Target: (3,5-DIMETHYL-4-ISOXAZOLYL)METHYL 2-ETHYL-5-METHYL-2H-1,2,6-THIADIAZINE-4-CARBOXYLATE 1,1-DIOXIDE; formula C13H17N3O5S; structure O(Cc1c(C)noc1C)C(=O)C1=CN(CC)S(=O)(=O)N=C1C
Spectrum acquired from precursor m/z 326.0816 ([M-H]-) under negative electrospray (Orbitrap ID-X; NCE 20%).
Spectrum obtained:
63.962,0.07
77.965,0.05
79.957,0.03
81.045,0.06
95.975,0.03
109.076,0.06
123.019,0.03
125.035,0.09
125.071,0.17
135.055,0.02
152.058,0.05
153.066,1.00
173.037,0.90
217.027,0.70
282.091,0.03
326.079,0.81
